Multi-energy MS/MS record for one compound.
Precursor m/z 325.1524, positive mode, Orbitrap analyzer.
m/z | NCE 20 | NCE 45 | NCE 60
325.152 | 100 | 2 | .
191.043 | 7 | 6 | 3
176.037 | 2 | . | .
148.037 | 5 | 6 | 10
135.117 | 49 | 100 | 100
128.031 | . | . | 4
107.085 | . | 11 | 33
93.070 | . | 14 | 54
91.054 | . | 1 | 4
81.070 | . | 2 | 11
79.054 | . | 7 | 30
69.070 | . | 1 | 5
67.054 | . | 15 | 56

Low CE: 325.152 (C17H20F3N2O+) most intense. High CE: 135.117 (C10H15+) most intense.
- Identify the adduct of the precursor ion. [M+H]+
- Assign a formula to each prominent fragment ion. 148.037 C6H5F3N+; 135.117 C10H15+; 107.085 C8H11+; 93.070 C7H9+; 81.070 C6H9+; 79.054 C6H7+
- what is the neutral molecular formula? C17H19F3N2O
- Inferred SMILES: O=C(Nc1ccc(F)c(F)c1F)NC12CC3CC(CC(C3)C1)C2
